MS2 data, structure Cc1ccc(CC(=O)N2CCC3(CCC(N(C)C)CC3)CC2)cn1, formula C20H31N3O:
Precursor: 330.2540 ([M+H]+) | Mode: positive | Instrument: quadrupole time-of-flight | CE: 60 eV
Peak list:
285.200(38) / 231.151(82) <C14H19N2O+> / 163.086(62) <C9H11N2O+> / 152.143(91) <C10H18N+> / 134.061(1000) <C8H8NO+> / 110.097(53) <C7H12N+> / 107.073(714) <C7H9N+> / 106.066(668) <C7H8N+> / 93.070(52) <C7H9+> / 92.049(73) <C6H6N+> / 91.054(28) <C7H7+> / 81.070(70) <C6H9+> / 79.055(195) <C6H7+> / 77.039(122) <C6H5+> / 67.055(26) <C5H7+>
CCS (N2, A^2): 193.1
